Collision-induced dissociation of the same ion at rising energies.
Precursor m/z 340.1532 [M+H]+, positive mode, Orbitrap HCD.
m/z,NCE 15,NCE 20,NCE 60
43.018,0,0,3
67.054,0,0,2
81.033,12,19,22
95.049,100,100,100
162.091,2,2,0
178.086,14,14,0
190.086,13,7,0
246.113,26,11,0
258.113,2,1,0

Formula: C20H21NO4
Smiles: Cc1cccc(OCC(=O)N(Cc2ccco2)Cc2ccc(C)o2)c1
